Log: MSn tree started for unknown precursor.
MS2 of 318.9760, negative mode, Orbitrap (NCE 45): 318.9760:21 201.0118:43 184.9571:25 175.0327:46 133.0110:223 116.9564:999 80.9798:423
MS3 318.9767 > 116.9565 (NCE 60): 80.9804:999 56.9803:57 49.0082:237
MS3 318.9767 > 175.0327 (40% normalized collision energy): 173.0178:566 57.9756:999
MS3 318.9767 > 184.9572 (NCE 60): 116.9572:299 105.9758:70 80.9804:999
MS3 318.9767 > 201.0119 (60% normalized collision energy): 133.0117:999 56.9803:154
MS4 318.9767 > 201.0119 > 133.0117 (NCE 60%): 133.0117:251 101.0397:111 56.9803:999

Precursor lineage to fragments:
C14H8ClN2OS2- -(C10H6N2OS)-> C4H2ClS-
1. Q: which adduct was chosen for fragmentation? [M-H]-
2. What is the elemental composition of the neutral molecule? C14H9ClN2OS2
3. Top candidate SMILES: O=C(Nc1nc(-c2ccccc2)cs1)c1ccc(Cl)s1
4. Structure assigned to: 5-chloro-N-(4-phenyl-1,3-thiazol-2-yl)thiophene-2-carboxamide
